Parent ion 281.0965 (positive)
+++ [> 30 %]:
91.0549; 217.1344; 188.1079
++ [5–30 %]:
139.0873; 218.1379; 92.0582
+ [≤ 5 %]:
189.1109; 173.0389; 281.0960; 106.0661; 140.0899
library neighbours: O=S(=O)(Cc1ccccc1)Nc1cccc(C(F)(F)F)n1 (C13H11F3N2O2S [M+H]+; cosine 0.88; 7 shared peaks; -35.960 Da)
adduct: [M+H]+
candidate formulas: C13H14ClFN4 (+0.4 ppm), C7H15F3N2O6 (+3.6 ppm), C13H16N2O3S (+3.8 ppm), C14H9FN6 (+7.0 ppm); 35 CHNOPSFCl formulas within 10 ppm
formula: C13H16N2O3S
fragments: 173.0389 C6H9N2O2S+, 91.0549 C7H7+
groups: sulfonamide; benzene ring
smiles: CC(C)c1cc(NS(=O)(=O)Cc2ccccc2)no1
instrument: Bruker timsTOF Pro 2
collision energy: 20 eV
ccs: 158.8
